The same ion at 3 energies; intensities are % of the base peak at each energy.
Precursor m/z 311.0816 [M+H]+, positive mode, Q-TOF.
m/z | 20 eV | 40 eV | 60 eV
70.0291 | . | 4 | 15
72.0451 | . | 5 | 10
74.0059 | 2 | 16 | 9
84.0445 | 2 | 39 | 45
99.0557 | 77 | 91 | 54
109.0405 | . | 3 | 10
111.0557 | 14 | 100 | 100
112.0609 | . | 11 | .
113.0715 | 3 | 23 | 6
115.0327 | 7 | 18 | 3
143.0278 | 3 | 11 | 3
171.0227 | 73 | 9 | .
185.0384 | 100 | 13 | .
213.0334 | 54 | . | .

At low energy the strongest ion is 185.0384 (C7H9N2O2S+), but at high energy 111.0557 (C5H7N2O+) outgrows it.
formula	C12H14N4O4S
smiles	Cc1cc(NC(=O)CSCC(=O)Nc2cc(C)on2)no1
name	N-(5-methyl-1,2-oxazol-3-yl)-2-({[(5-methyl-1,2-oxazol-3-yl)carbamoyl]methyl}sulfanyl)acetamide
